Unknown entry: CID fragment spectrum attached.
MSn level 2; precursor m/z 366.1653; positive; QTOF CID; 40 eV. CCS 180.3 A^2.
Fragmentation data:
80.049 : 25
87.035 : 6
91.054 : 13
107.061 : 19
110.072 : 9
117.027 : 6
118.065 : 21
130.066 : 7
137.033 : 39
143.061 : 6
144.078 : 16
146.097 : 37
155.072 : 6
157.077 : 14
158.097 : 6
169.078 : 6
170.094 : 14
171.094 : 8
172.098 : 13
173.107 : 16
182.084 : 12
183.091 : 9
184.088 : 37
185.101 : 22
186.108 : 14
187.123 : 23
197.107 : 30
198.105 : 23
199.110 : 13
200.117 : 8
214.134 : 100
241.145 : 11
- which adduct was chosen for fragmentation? [M+H]+
- State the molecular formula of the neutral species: C16H18F3N7
- Enter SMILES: C(n1nnnc1CNc1cnn(-c2ccccc2C)c1CC)C(F)(F)F
